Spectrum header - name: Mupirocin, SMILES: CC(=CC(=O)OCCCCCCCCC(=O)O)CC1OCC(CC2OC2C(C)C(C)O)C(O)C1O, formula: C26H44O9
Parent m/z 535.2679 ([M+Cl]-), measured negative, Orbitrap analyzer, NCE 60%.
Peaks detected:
# mz;RelativeIntensity;annotation
173.1178;100;C9H17O3-
97.0654;9;C6H9O-
123.0447;8;C7H7O2-
95.0498;6;C6H7O-
127.1123;3;C8H15O-
79.0549;2;C6H7-
